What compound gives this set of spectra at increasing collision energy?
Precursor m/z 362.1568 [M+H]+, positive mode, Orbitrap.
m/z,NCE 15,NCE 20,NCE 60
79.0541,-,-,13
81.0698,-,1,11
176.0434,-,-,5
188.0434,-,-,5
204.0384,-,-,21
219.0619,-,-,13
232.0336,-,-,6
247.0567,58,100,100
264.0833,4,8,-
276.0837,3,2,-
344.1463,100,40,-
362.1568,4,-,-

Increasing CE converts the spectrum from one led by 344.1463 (C20H20F2NO2+) to one led by 247.0567 (C14H9F2O2+).
1. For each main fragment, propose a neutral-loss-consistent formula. 344.1463 C20H20F2NO2+; 247.0567 C14H9F2O2+; 219.0619 C13H9F2O+; 204.0384 C12H6F2O+; 81.0698 C6H9+; 79.0541 C6H7+
2. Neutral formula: C20H21F2NO3
3. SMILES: COc1ccc(-c2ccc(C(=O)NCCC3(O)CCC3)c(F)c2)c(F)c1
